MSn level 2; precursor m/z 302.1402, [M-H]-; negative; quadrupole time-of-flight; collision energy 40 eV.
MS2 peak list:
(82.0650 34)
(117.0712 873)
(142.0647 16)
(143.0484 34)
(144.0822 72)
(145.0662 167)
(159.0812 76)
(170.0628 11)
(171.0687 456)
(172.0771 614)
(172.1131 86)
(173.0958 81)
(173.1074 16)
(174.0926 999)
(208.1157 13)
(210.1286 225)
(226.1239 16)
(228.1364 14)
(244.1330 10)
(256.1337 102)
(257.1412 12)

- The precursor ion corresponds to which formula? C17H20NO4-
- List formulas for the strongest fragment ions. 256.1337 C16H18NO2-; 210.1286 C15H16N-; 174.0926 C11H12NO-; 172.1131 C12H14N-; 172.0771 C11H10NO-; 171.0687 C11H9NO-; 145.0662 C10H9O-; 117.0712 C9H9-
- How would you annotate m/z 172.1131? C12H14N-
- Annotated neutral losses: CH2O2 (formic acid (or H2O + CO)) to 256.1337
- From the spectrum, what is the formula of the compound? C17H21NO4
- Give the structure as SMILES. O=C(O)CN(C(=O)c1ccc2c(c1)CCC2)C1CCOCC1
